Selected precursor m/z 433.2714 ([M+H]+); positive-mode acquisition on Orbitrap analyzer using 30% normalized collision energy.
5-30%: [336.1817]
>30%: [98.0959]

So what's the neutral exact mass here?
432.2638
Which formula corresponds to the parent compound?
C25H32N6O
Which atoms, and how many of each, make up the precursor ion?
C25H33N6O+
Structure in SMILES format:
CN1CCN(c2ccc(-n3cc(-c4ccncc4OCC4CCNCC4)cn3)cc2)CC1
Chemical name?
MELK-8a
